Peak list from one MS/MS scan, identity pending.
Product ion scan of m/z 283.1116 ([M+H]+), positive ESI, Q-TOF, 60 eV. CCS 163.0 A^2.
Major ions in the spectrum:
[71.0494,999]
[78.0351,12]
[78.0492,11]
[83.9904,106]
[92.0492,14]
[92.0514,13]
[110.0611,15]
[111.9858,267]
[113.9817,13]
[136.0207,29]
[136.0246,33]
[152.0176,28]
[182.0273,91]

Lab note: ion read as [M+H]+, so M = 283.1116 - 1.0073 = 282.1043 Da.
Mass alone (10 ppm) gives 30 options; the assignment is C13H18N2O3S, error +1.8 ppm, RDBE 6.
Observed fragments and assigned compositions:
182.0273 C8H8NO2S+, loss of C5H11NO
111.9858 C4H2NOS+, loss of C9H17NO2
83.9904 C3H2NS+, loss of C10H17NO3
71.0494 C4H7O+, loss of C9H12N2O2S
Proposed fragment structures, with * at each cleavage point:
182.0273 *C(=O)c1csc(C2CCCO2)n1
111.9858 *C(=O)c1csc(*)n1
83.9904 *c1csc(*)n1
71.0494 *C1CCCO1
With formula C13H18N2O3S, the structure that explains the spectrum is COC1CCN(C(=O)c2csc(C3CCCO3)n2)C1.
